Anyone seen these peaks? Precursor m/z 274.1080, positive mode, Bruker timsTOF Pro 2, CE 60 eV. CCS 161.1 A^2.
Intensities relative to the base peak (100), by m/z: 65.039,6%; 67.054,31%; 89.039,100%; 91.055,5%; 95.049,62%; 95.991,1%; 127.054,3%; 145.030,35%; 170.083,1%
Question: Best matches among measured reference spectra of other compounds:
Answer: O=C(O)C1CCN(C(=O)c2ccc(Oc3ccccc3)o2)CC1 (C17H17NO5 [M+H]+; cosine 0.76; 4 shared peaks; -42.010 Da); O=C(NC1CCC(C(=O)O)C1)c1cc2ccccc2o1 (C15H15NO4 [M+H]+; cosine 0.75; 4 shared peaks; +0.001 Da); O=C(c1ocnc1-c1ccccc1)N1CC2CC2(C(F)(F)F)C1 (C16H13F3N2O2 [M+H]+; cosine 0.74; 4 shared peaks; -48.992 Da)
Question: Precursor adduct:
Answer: [M+H]+
Question: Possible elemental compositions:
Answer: C8H15N7O2S (-0.3 ppm), C9H21Cl2N3O2 (-1.3 ppm), C15H15NO4 (+2.3 ppm), C6H14F3N7S (+8.7 ppm), C15H16ClN3 (-9.3 ppm); 24 CHNOPSFCl formulas within 10 ppm
Question: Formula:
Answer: C15H15NO4
Question: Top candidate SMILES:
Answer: O=C(O)C1CCCC1NC(=O)c1cc2ccccc2o1
